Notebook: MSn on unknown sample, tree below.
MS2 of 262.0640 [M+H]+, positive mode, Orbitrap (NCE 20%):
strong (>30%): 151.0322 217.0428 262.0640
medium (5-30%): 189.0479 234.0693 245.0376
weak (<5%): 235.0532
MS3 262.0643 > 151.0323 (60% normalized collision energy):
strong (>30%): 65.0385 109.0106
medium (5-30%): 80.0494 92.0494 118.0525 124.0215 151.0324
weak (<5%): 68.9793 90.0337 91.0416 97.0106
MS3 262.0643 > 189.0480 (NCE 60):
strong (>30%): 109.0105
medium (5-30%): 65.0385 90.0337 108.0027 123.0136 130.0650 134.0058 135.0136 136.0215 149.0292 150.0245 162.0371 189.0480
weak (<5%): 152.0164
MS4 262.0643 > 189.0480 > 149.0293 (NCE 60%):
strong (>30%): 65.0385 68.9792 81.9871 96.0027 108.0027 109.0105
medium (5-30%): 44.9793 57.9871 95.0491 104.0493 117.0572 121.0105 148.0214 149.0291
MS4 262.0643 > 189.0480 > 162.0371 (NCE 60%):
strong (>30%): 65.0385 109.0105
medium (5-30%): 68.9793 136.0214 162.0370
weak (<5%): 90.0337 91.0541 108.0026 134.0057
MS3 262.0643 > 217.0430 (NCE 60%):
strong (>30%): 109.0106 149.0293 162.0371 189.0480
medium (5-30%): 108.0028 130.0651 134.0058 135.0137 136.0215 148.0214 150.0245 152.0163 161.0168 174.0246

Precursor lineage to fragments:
C12H12N3O2S+ -(C5H5NO2)-> C7H7N2S+
C12H12N3O2S+ -(C2H3NO2)-> C10H9N2S+ -(C2H2N)-> C8H7NS+
C12H12N3O2S+ -(C2H3NO2)-> C10H9N2S+ -(CHN)-> C9H8NS+
C12H12N3O2S+ -(CH3NO)-> C11H9N2OS+
1. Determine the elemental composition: C12H11N3O2S
2. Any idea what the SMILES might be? O=C1CCC(Nc2nc3ccccc3s2)C(=O)N1
